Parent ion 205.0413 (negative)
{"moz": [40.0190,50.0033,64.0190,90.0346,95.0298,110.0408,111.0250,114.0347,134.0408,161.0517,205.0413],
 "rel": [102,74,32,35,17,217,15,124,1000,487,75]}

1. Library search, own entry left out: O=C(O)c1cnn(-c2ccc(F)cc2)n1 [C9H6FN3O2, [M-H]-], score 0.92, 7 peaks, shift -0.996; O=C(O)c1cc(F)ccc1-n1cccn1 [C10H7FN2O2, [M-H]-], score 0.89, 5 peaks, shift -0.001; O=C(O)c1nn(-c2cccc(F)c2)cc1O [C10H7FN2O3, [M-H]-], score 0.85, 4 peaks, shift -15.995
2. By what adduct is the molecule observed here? [M-H]-
3. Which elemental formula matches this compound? C10H7FN2O2
4. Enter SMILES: O=C(O)c1cnn(-c2ccc(F)cc2)c1
5. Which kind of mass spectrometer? Orbitrap ID-X, MSn scans merged into one pseudo-MS2
6. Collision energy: merged NCE 15/20/40/60
